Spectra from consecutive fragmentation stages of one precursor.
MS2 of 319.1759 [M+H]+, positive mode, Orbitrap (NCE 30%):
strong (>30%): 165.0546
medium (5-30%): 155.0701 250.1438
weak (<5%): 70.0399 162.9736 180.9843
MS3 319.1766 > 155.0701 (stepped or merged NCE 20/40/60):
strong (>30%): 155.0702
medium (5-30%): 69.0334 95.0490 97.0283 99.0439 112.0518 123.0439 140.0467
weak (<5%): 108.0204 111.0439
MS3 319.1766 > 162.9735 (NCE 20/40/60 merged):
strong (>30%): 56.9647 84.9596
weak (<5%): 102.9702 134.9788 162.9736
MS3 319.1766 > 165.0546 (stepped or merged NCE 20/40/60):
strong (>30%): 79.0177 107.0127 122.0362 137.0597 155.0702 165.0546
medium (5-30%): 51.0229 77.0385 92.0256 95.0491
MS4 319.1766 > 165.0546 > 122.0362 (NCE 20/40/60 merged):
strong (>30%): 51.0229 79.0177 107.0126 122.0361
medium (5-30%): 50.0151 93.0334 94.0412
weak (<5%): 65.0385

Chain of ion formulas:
C16H23N4O3+ -(C7H14N4)-> C9H9O3+ -(C2H3O)-> C7H6O2+
1. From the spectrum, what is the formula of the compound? C16H22N4O3
2. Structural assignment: COc1cc(OC)cc(C(=O)NC(Cn2nccn2)C(C)C)c1
